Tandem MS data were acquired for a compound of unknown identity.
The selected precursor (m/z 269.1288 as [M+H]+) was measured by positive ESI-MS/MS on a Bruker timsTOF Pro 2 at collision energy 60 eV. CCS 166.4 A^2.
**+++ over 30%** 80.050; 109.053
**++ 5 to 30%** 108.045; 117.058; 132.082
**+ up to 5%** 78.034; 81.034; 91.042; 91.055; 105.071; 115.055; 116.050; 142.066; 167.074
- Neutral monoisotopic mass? 268.1212
- Which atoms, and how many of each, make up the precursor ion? C16H17N2O2+
- Going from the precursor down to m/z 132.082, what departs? C7H7NO2
- Which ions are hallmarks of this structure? 91.055 = benzyl/tropylium
- Which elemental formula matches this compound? C16H16N2O2
- Unsaturation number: 10
- What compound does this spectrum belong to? 1-methyl-4-(4-methyl-2,3-dihydro-1H-indole-1-carbonyl)-1,2-dihydropyridin-2-one
- 2D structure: Cc1cccc2c1CCN2C(=O)c1ccn(C)c(=O)c1
